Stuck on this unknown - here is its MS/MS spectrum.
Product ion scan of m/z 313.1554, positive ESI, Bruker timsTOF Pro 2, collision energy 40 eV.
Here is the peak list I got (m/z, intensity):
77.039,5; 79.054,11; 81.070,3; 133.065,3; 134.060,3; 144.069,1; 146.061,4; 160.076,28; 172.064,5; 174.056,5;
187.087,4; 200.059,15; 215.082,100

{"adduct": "[M+H]+", "formula": "C18H20N2O3", "smiles": "COc1cccc(-c2nc(C(=O)OC3(C4CC4)CC3)c(C)[nH]2)c1"}
